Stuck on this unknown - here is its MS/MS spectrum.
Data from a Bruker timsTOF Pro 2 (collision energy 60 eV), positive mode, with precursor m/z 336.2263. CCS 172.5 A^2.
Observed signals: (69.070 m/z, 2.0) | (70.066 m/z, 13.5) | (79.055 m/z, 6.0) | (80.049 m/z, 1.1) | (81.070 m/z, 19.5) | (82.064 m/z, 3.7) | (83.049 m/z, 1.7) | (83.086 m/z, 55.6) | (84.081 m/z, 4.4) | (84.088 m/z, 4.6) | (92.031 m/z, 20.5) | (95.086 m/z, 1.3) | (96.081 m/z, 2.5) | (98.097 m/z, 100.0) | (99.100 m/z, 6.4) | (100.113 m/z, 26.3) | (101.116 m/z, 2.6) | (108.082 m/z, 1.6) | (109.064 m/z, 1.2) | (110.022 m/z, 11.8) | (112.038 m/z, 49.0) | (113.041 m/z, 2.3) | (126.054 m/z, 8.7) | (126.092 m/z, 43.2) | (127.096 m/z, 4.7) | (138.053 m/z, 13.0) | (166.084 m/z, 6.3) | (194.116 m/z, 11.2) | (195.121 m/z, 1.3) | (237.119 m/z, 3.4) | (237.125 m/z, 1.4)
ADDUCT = [M+H]+
FORMULA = C16H28F3N3O
SMILES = CC1CCCCN1C(=O)NCCC1CCN(CC(F)(F)F)CC1
